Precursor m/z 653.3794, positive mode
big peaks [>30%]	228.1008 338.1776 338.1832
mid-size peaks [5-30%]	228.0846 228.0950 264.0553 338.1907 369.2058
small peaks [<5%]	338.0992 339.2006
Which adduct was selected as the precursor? [2M+Na]+
Empirical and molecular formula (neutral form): C18H25N3O2
Which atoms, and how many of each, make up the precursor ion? C36H50N6NaO4+
Q: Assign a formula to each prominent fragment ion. 338.1832 C18H25N3NaO2+
What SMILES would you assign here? c1cc(OCC)ccc1NC(=O)CC(C)n1nc(C)c(C)c1C
Instrument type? Bruker timsTOF Pro 2
CE: 40 eV
Collision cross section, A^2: 258.7
